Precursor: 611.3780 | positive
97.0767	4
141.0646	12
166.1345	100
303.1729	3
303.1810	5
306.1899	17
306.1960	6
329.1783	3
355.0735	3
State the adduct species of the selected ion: [2M+H]+
Formula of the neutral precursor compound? C15H23N5O2
Name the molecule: 1-{2-[3-(3-methyl-1H-pyrazol-5-yl)piperidin-1-yl]-2-oxoethyl}-1,3-diazinan-2-one
Can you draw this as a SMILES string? Cc1cc(C2CCCN(C(=O)CN3CCCNC3=O)C2)[nH]n1
Instrument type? Bruker timsTOF Pro 2
Energy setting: 40 eV
Collision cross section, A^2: 230.6
